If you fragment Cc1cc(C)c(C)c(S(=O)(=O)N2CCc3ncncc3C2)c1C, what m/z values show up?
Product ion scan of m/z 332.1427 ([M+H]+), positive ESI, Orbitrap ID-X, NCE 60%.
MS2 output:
53.038:39
80.049:169
107.060:999
108.068:555
120.055:70
133.101:37
134.071:386
135.079:46
